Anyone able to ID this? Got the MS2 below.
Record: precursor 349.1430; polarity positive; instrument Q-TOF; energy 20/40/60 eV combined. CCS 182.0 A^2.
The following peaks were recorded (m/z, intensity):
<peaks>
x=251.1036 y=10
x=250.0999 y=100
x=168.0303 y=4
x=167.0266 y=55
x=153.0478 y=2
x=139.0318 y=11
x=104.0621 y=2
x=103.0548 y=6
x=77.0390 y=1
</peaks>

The [M+H]+ assignment implies a neutral mass of 349.1430 - 1.0073 = 348.1357 Da.
Tolerance 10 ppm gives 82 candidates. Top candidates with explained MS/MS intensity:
C12H18F2N6O4 -0.1 ppm, 98%
C17H21ClN4O2 +1.2 ppm, 100%
C13H22FN4O4P -1.6 ppm, 100%
C16H21N4O3P +1.7 ppm, 100%
C15H25FN2O2S2 +4.5 ppm, 100%
Tie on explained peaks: C17H21ClN4O2 vs C16H21N4O3P. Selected C17H21ClN4O2 at +1.2 ppm, RDBE 9.
What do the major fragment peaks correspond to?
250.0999 C14H17ClNO+, loss of C3H5N3O
167.0266 C9H8ClO+, loss of C8H14N4O
139.0318 C8H8Cl+, loss of C9H14N4O2
103.0548 C8H7+, loss of C9H15ClN4O2
Matched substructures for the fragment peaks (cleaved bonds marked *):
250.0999 *CC1CCCN1C(=O)c1cc(C)c(C)cc1Cl
167.0266 *C(=O)c1cc(C)c(C)cc1Cl
139.0318 *c1cc(C)c(C)cc1Cl
103.0548 *c1cc(C)c(C)cc1*
It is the C17H21ClN4O2 compound drawn as Cc1cc(Cl)c(C(=O)N2CCCC2Cn2cc(CO)nn2)cc1C.
